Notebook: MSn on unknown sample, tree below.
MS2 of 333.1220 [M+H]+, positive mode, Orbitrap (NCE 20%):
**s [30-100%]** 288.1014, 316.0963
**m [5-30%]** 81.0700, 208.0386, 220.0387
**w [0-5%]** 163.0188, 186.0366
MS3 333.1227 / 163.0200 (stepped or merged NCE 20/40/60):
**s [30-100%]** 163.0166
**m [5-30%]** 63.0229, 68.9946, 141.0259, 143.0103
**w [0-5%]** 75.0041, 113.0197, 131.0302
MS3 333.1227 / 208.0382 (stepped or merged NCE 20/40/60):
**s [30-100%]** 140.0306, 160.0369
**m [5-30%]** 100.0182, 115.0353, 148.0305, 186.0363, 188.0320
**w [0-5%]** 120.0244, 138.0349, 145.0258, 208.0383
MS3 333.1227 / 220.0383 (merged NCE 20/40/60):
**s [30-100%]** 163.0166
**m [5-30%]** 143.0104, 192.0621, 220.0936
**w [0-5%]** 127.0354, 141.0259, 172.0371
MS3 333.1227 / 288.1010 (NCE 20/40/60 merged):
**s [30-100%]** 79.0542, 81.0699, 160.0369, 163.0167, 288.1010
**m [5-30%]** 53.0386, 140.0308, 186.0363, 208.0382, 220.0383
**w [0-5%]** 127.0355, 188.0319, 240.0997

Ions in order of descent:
C15H17F4N2O2+, minus C7H11NO gives C8H6F4NO+
C15H17F4N2O2+, minus C6H11NO gives C9H6F4NO+
C15H17F4N2O2+, minus CH3NO gives C14H14F4NO+
Formula	C15H16F4N2O2
Smiles	NC(=O)C1(CNC(=O)C(F)(F)c2c(F)cccc2F)CCCC1
